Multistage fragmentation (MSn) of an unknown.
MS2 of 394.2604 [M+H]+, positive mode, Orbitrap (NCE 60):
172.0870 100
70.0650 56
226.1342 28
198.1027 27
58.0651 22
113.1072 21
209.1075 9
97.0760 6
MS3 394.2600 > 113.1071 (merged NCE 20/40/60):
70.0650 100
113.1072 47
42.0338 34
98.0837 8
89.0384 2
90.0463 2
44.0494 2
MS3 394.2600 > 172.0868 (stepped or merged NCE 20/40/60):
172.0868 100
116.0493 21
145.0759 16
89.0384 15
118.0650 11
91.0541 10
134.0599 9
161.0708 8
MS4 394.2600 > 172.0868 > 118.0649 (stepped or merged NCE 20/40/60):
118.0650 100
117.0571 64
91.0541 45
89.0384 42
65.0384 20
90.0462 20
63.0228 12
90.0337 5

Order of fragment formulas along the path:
C23H32N5O+ -(C17H19N3O)-> C6H13N2+
C23H32N5O+ -(C13H22N2O)-> C10H10N3+ -(C2H2N2)-> C8H8N+
Q: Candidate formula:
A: C23H31N5O
Q: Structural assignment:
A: CN1CCN(CC#CCOC2CCN(c3nc4c(cc3C#N)CCC4)CC2)CC1
